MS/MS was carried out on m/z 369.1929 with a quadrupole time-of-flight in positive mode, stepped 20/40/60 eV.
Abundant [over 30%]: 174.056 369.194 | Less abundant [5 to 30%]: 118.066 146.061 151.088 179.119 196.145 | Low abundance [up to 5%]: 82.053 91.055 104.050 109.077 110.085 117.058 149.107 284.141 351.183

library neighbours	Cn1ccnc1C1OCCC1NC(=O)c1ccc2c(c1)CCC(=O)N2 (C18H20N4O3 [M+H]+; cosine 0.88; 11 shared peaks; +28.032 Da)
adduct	[M+H]+
formula	C20H24N4O3
smiles	CCn1ccnc1C1OCCCC1NC(=O)c1ccc2c(c1)CCC(=O)N2
